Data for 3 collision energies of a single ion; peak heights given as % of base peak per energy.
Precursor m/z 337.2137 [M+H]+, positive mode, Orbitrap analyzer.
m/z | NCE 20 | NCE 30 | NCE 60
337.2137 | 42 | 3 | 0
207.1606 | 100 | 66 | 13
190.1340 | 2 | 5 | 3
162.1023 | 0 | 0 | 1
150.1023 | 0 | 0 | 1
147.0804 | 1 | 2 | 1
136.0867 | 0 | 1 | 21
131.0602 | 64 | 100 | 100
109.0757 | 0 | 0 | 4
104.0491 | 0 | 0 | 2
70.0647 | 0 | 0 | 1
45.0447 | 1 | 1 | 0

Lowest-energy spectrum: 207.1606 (C11H19N4+) on top. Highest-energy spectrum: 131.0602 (C8H7N2+) on top.
1. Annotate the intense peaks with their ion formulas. 207.1606 C11H19N4+; 136.0867 C7H10N3+; 131.0602 C8H7N2+
2. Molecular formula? C19H24N6
3. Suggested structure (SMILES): CCc1cc(N2CCC(NCc3ccc4nc[nH]c4c3)CC2)ncn1
